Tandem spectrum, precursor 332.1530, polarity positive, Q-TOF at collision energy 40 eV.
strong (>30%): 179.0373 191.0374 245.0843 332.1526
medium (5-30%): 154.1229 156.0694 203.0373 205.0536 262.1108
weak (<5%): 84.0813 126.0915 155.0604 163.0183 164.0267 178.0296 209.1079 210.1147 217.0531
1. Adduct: [M+H]+
2. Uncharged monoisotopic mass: 331.1451
3. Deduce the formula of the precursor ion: C18H23ClN3O+
4. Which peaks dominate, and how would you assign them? 262.1108 C14H17ClN3+; 245.0843 C14H14ClN2+; 205.0536 C11H10ClN2+; 203.0373 C11H8ClN2+; 191.0374 C10H8ClN2+; 179.0373 C9H8ClN2+; 164.0267 C9H7ClN+; 154.1229 C9H16NO+
5. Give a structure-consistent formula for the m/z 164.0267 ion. C9H7ClN+
6. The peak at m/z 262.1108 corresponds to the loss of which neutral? C4H6O
7. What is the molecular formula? C18H22ClN3O
8. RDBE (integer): 9
9. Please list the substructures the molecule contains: amide, aniline nitrogen, benzene ring, pyridine, piperidine, aryl chloride
10. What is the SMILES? CCCC(=O)NC1CCN(c2ccnc3cc(Cl)ccc23)CC1
11. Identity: N-[1-(7-chloroquinolin-4-yl)piperidin-4-yl]butanamide
